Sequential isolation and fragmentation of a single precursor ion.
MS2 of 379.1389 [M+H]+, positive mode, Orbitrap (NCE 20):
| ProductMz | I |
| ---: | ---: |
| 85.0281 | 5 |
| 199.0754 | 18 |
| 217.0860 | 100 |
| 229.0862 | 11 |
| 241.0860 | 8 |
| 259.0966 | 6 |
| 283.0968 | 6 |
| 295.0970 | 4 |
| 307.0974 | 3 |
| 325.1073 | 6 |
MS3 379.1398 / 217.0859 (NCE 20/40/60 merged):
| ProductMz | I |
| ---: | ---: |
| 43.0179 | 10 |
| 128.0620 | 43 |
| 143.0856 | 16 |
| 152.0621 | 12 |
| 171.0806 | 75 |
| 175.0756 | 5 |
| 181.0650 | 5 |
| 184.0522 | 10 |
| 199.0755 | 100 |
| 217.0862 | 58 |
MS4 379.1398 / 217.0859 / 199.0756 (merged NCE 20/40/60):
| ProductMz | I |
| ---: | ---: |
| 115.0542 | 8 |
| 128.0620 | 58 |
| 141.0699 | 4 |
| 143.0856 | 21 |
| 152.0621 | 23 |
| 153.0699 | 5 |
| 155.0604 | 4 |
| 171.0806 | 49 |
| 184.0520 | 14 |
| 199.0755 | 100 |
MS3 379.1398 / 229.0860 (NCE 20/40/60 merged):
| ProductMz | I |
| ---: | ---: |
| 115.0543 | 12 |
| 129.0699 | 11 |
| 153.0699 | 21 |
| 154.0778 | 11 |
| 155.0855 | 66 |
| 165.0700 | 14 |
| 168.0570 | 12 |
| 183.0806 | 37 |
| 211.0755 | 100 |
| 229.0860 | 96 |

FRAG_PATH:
C19H23O8+, minus C6H10O5 gives C13H13O3+, minus H2O gives C13H11O2+
C19H23O8+, minus C5H10O5 gives C14H13O3+
Question: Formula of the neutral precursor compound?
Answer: C19H22O8
Question: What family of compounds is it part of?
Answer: Organic oxygen compounds > Organooxygen compounds > Carbohydrates and carbohydrate conjugates
Question: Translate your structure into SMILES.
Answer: CC(=O)c1c(C)cc2cccc(O)c2c1OC1OC(CO)C(O)C(O)C1O
